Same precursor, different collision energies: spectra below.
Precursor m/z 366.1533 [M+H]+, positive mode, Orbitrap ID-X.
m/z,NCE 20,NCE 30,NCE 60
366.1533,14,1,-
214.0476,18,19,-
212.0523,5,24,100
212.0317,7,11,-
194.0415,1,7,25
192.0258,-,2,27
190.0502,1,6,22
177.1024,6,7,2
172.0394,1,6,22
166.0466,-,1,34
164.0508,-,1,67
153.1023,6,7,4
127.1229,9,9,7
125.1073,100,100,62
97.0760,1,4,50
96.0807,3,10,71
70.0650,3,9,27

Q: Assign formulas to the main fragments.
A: 125.1073 C7H13N2+, 97.0760 C5H9N2+, 96.0807 C6H10N+, 70.0650 C4H8N+
Q: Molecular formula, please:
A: C17H18F3N5O
Q: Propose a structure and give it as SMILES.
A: O=C(c1cn(-c2ccccc2C(F)(F)F)nn1)N1CCN2CCCC2C1
